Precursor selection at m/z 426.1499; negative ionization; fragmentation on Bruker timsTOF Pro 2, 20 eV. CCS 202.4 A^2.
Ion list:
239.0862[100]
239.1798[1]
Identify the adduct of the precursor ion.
[M-H]-
Formula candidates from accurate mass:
C20H19F2N7O2 (+0.8 ppm), C22H25N3O4S (+1.4 ppm), C19H24ClF2N5O2 (-3.5 ppm), C17H31FNO6PS (-5.1 ppm), C13H26ClF4N5O4 (-8.8 ppm); 166 CHNOPSFCl formulas within 10 ppm
Molecular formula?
C22H25N3O4S
What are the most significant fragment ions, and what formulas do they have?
239.0862 C11H15N2O2S-
Rings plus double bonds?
12
Name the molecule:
N-[1-(1-benzyl-2,5-dioxopyrrolidin-3-yl)piperidin-4-yl]benzenesulfonamide
What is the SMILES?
O=C1CC(N2CCC(NS(=O)(=O)c3ccccc3)CC2)C(=O)N1Cc1ccccc1
